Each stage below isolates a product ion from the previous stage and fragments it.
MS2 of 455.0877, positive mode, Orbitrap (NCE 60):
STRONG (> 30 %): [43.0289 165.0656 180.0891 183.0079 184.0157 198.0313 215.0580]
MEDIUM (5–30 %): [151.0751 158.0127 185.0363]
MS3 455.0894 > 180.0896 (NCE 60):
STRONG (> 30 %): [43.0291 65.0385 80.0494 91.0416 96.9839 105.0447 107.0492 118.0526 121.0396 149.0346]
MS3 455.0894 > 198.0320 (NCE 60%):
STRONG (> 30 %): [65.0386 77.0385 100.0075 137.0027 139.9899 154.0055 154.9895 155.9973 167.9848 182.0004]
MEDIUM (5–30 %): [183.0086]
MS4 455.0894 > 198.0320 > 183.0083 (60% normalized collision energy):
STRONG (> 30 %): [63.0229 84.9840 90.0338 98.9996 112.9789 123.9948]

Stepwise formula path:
C19H21Cl2N4O5+ -(C10H12ClN3O3)-> C9H9ClNO2+ -(CH3)-> C8H6ClNO2+
{"adduct": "[M+H]+", "formula": "C19H20Cl2N4O5", "smiles": "COc1c(Cl)cc(C=NNC(=O)NN=Cc2cc(Cl)c(OC)c(OC)c2)cc1OC"}
